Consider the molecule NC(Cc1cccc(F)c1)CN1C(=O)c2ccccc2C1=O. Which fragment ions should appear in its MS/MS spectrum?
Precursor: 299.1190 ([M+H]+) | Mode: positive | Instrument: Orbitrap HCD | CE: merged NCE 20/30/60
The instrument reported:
mass: 160.039, y: 100, annotation: C9H6NO2+ / mass: 299.119, y: 49, annotation: C17H16FN2O2+ / mass: 135.060, y: 45, annotation: C9H8F+ / mass: 221.108, y: 41 / mass: 109.045, y: 16, annotation: C7H6F+ / mass: 282.092, y: 13, annotation: C17H13FNO2+ / mass: 133.028, y: 12, annotation: C8H5O2+ / mass: 148.039, y: 12, annotation: C8H6NO2+ / mass: 115.054, y: 10, annotation: C9H7+ / mass: 130.029, y: 9, annotation: C8H4NO+ / mass: 95.073, y: 8 / mass: 94.065, y: 5 / mass: 133.045, y: 4, annotation: C9H6F+ / mass: 84.080, y: 3 / mass: 105.033, y: 2, annotation: C7H5O+
